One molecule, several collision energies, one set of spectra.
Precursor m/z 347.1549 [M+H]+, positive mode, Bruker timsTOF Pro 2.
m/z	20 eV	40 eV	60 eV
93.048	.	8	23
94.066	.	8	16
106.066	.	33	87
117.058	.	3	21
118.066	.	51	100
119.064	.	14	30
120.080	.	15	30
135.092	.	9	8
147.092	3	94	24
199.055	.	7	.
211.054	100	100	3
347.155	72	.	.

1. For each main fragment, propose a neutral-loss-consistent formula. 147.092 C9H11N2+, 120.080 C8H10N+, 118.066 C8H8N+, 117.058 C8H7N+, 106.066 C7H8N+, 94.066 C6H8N+
2. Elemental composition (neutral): C17H22N4O2S
3. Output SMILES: c1ccc(C2CCN(S(=O)(=O)c3c4c(nn3C)CCCC4)C2)nc1
